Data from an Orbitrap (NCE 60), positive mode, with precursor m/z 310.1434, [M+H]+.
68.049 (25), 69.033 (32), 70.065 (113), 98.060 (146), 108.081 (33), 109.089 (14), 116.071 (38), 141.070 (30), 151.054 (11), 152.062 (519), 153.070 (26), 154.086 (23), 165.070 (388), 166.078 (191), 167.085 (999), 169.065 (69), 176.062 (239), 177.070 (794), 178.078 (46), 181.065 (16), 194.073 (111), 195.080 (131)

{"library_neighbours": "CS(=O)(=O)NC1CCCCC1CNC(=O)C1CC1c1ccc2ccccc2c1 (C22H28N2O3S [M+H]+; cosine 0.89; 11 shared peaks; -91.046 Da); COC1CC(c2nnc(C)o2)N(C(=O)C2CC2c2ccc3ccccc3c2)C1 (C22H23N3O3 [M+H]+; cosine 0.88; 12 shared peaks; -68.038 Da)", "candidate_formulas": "C9H17F2N7O3 (+0.1 ppm), C17H21F2NS (-0.5 ppm), C7H19F4N7S (+0.8 ppm), C19H19NO3 (-1.2 ppm), C11H21ClFN5O2 (-2.1 ppm); 18 CHNOPSFCl formulas within 5 ppm", "formula": "C19H19NO3", "rdbe": "11", "smiles": "O=C(O)C1CCN(C(=O)C2CC2c2ccc3ccccc3c2)C1"}
